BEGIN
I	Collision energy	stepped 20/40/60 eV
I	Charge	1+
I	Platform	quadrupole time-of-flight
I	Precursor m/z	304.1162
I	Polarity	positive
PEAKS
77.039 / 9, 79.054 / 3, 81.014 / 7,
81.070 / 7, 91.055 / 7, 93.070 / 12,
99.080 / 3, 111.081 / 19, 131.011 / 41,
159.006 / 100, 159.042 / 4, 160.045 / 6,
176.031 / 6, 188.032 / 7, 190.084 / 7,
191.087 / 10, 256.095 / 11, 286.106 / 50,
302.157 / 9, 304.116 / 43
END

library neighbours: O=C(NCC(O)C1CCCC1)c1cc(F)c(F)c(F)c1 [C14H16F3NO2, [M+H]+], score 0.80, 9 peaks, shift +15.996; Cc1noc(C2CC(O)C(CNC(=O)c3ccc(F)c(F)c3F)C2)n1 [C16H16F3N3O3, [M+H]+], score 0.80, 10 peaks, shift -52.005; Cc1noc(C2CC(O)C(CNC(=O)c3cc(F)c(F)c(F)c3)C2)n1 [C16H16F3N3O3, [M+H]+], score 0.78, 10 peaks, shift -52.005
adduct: [M+H]+
formula: C14H16F3NO3
smiles: O=C(NCC1(CCO)CCOC1)c1cc(F)c(F)c(F)c1
